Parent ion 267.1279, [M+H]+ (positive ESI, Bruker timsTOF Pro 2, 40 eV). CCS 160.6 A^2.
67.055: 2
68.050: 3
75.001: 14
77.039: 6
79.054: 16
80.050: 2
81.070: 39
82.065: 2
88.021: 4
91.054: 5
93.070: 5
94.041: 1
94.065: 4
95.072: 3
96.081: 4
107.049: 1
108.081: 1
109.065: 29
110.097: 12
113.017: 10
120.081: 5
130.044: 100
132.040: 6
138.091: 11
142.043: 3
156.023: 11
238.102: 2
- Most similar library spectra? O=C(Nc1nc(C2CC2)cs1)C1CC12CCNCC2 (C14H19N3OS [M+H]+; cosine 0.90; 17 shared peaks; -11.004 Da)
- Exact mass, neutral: 266.1201
- Anyone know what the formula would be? C12H18N4OS
- Best-matching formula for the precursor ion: C12H19N4OS+
- Structure, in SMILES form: CCc1nnc(NC(=O)C2CC23CCNCC3)s1
